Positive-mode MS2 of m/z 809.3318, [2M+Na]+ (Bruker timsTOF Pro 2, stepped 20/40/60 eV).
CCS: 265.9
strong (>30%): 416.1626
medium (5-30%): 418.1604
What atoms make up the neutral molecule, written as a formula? C19H27N3O4S.
